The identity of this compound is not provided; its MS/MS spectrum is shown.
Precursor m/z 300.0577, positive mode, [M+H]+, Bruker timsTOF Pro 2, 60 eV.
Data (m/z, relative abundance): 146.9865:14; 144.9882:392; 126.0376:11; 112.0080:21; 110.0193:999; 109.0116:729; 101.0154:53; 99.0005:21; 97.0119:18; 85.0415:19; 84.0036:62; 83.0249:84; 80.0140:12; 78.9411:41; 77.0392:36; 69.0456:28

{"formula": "C12H14ClN3O2S", "smiles": "Cc1noc(CCC(=O)NCCc2ccc(Cl)s2)n1", "name": "N-[2-(5-chlorothiophen-2-yl)ethyl]-3-(3-methyl-1,2,4-oxadiazol-5-yl)propanamide"}
